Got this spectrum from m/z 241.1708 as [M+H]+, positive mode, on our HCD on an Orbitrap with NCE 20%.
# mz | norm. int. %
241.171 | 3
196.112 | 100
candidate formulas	C13H21FN2O (-1.1 ppm), C16H20N2 (+3.6 ppm), C15H25Cl (-4.0 ppm)
formula	C16H20N2
class	Pyridines and derivatives / Pheniramines
groups	tertiary amine, benzene ring, pyridine
smiles	CN(C)CCC(c1ccccc1)c1ccccn1
